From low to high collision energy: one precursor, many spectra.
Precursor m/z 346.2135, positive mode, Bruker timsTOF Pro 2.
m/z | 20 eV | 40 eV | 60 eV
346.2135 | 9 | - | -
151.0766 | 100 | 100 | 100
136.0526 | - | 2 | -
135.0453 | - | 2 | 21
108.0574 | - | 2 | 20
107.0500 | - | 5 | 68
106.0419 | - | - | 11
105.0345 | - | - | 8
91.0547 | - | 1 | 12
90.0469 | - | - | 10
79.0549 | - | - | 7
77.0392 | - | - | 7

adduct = [M+H]+
fragments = 151.0766 C9H11O2+; 135.0453 C8H7O2+; 107.0500 C7H7O+; 91.0547 C7H7+
formula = C19H27N3O3
smiles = CCc1nnc(C2CCCN(Cc3ccc(OC)c(OC)c3)C2C)o1
name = (2S,3S)-1-[(3,4-dimethoxyphenyl)methyl]-3-(5-ethyl-1,3,4-oxadiazol-2-yl)-2-methylpiperidine
